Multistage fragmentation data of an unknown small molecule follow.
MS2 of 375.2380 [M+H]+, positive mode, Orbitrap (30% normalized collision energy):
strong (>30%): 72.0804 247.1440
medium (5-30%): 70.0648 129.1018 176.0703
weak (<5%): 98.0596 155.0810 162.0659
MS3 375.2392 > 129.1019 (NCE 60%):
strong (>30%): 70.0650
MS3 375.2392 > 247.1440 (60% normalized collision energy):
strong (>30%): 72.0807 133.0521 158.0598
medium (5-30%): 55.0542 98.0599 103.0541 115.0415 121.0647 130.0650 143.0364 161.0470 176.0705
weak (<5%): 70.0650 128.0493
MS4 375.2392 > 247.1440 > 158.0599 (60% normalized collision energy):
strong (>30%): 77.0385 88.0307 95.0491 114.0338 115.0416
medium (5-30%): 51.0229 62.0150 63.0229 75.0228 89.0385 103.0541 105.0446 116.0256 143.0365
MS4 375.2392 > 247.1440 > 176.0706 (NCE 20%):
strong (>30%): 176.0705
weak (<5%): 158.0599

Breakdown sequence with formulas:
C20H31N4O3+ -(C14H18N2O2)-> C6H13N2O+
C20H31N4O3+ -(C6H12N2O)-> C14H19N2O2+ -(C4H11NO)-> C10H8NO+
C20H31N4O3+ -(C6H12N2O)-> C14H19N2O2+ -(C4H9N)-> C10H10NO2+
- Empirical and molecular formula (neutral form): C20H30N4O3
- Name: N1-[2-(3-methoxyphenyl)-2-(pyrrolidin-1-yl)ethyl]-N2-methylpyrrolidine-1,2-dicarboxamide
- Identify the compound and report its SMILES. CNC(=O)C1CCCN1C(=O)NCC(c1cccc(OC)c1)N1CCCC1
